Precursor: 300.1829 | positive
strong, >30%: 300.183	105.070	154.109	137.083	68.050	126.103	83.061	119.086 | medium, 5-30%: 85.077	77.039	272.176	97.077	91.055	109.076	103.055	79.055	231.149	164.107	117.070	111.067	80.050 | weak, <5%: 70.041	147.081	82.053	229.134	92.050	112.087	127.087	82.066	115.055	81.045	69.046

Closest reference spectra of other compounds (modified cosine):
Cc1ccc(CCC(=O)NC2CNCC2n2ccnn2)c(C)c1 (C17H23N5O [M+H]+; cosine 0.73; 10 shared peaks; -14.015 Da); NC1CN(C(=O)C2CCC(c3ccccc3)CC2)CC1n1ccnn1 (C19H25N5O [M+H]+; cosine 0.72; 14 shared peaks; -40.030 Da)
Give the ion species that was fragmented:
[M+H]+
What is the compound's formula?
C16H21N5O
Neutral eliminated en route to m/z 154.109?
C10H10O
Present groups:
amide; secondary amine; benzene ring; pyrrolidine
Identify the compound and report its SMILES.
Cc1ccccc1CCC(=O)NC1CNCC1n1ccnn1
Which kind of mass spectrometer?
Bruker timsTOF Pro 2
CE:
stepped 20/40/60 eV
